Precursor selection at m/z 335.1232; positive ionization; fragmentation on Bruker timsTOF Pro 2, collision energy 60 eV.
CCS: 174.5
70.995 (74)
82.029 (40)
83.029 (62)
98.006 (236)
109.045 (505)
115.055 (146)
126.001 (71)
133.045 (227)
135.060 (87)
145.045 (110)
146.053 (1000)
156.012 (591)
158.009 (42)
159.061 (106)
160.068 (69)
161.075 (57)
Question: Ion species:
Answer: [M+H]+
Question: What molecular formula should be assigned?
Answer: C17H19FN2O2S
Question: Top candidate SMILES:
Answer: COCc1nc(C(=O)N2CCCCC2c2ccc(F)cc2)cs1
